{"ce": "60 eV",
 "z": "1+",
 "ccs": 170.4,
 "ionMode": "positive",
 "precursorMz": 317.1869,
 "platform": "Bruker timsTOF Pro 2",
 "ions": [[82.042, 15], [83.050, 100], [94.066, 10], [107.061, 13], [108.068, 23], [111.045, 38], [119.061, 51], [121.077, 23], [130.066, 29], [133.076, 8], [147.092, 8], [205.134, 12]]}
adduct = [M+H]+
formula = C18H24N2O3
smiles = OCc1ccc(CNc2ccccc2N2CCC(CO)CC2)o1
